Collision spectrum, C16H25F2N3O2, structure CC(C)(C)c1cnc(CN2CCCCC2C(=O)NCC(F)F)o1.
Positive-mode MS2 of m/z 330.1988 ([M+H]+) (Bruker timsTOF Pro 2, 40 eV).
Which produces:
79.0550[4]
80.0505[2]
81.0583[3] C5H7N+
84.0817[100] C5H10N+
94.0469[5] C3H6F2N+
94.0656[8] C6H8N+
96.0814[78] C6H10N+
126.0921[3] C7H12NO+
138.0921[50]
205.1155[18] C9H15F2N2O+
221.1655[32]
CCS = 180.5
